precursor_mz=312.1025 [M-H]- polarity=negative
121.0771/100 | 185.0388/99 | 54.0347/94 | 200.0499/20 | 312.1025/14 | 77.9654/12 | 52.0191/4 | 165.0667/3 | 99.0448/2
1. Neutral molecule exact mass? 313.1096
2. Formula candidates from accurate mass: C13H19N3O4S (+0.5 ppm), C12H21ClFNO5 (+1.7 ppm), C14H12FN7O (+3.3 ppm), C11H24NO5PS (-4.8 ppm), C14H20FN3S2 (+4.8 ppm); 23 CHNOPSFCl formulas within 5 ppm
3. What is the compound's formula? C13H19N3O4S
4. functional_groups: carboxylic acid; sulfonamide; pyrrolidine; pyrazole
5. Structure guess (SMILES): Cn1nc(C2CC2)cc1S(=O)(=O)N1CCCC1(C)C(=O)O
6. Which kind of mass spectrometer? Orbitrap ID-X, MSn scans merged into one pseudo-MS2
7. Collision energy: stepped or merged NCE 20/30/40/60
